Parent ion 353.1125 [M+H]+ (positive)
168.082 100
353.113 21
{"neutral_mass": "352.1046", "formula": "C20H17FN2OS", "smiles": "O=C(CSc1ccc(F)cc1)NC(c1ccccc1)c1ccccn1", "instrument": "Bruker timsTOF Pro 2", "collision_energy": "20 eV", "ccs": "178.1"}
